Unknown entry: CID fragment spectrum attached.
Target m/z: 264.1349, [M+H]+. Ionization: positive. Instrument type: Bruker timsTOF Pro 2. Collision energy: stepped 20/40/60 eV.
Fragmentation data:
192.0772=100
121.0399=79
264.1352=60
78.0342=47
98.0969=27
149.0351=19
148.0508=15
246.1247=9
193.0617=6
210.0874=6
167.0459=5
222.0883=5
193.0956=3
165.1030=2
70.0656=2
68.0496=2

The [M+H]+ assignment implies a neutral mass of 264.1349 - 1.0073 = 263.1276 Da.
10 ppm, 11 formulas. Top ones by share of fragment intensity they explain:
C13H17N3O3 +2.4 ppm, 99%
C11H19F2N3S +3.2 ppm, 30%
C8H18ClN7O +5.7 ppm, 53%
C7H18N7O2P +6.3 ppm, 60%
C13H17N3O3 explains the most fragment signal, so it is taken as the formula (+2.4 ppm, 7 rings plus double bonds).
Reading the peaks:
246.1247 C13H16N3O2+, loss of water (H2O)
192.0772 C9H10N3O2+, loss of C4H8O
149.0351 C7H5N2O2+, loss of C6H13NO
148.0508 C7H6N3O+, loss of C6H12O2
121.0399 C6H5N2O+, loss of C7H13NO2
98.0969 C6H12N+, loss of C7H6N2O3
78.0342 C5H4N+, loss of C8H14N2O3
Which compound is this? 6-(2-ethylmorpholine-4-carbonyl)pyridine-3-carboxamide, C13H17N3O3, SMILES CCC1CN(C(=O)c2ccc(C(N)=O)cn2)CCO1.
